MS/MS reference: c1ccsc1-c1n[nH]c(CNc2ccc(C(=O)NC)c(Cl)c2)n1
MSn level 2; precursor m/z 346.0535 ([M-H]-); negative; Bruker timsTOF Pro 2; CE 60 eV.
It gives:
90.0348 ... 100% C6H4N-
126.0114 ... 8% C6H5ClN-
126.0142 ... 2%
132.0325 ... 21%
147.0559 ... 21% C8H7N2O-
183.0335 ... 7% C8H8ClN2O-
Collision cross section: 188.6
